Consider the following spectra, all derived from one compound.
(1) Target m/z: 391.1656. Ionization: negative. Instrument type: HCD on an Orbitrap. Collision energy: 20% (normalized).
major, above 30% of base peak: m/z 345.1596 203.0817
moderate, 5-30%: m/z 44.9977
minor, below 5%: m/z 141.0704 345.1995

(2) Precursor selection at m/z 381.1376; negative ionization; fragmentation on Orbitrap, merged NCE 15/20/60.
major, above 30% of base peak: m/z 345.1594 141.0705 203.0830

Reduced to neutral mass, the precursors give 346.1674 from 391.1656 as [M+HCOO]-; 346.1682 from 381.1376 as [M+Cl]-.
Predicted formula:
C22H22N2O2
Main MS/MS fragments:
from the [M+Cl]- precursor, 345.1594 C22H21N2O2-, 203.0830 C11H11N2O2-, 141.0705 C11H9-
SMILES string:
CC(C)C(=O)Nc1cccc(NC(=O)Cc2cccc3ccccc23)c1
Proper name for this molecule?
2-methyl-N-{3-[(1-naphthylacetyl)amino]phenyl}propanamide
